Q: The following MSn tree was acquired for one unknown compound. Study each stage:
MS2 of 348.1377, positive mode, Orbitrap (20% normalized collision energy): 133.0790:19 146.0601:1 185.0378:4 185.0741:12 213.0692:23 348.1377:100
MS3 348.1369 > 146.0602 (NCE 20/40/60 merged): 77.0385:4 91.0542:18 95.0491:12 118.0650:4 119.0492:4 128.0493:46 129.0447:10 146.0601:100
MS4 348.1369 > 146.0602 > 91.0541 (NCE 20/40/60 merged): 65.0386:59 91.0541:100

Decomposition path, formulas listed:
C17H22N3O3S+ -(C8H14N2O2S)-> C9H8NO+ -(C2HNO)-> C7H7+
Determine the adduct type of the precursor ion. [M+H]+. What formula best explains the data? C17H21N3O3S. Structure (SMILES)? CCN=C1SC(CC(=O)Nc2ccc(C(C)=O)cc2)C(=O)N1CC.
